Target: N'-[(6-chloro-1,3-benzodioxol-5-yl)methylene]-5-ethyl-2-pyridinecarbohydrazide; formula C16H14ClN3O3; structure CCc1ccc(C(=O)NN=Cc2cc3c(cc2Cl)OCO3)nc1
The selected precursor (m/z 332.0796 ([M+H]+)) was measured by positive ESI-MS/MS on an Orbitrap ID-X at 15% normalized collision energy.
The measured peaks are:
124.076, 27 / 133.076, 29 / 151.086, 31 / 152.070, 96 / 332.079, 1000
